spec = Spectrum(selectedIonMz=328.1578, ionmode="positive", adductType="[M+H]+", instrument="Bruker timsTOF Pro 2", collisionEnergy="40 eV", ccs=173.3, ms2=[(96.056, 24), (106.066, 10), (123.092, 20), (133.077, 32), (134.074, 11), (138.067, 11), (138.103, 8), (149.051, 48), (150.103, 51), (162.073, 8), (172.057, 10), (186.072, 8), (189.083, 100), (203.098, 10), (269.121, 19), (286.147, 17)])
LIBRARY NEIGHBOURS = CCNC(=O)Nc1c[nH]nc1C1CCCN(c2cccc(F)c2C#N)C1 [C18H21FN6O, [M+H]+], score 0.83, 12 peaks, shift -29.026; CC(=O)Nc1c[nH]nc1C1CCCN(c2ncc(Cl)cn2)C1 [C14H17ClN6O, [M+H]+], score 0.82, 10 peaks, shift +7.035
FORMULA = C17H18FN5O
NAME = N-{3-[1-(2-cyano-3-fluorophenyl)piperidin-3-yl]-1H-pyrazol-4-yl}acetamide
SMILES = CC(=O)Nc1c[nH]nc1C1CCCN(c2cccc(F)c2C#N)C1
